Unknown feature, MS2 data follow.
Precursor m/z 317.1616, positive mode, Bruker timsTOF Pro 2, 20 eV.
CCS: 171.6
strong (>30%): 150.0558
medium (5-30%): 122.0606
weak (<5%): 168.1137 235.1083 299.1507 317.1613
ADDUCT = [M+H]+
NEUTRAL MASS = 316.1535
PRECURSOR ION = C16H21N4O3+
FRAGMENTS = 150.0558 C8H8NO2+, 122.0606 C7H8NO+
FORMULA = C16H20N4O3
RDBE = 9
GROUPS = amide; pyridine; pyrazole
SMILES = Cc1cccn(CC(=O)NC2CCOC2c2ccnn2C)c1=O
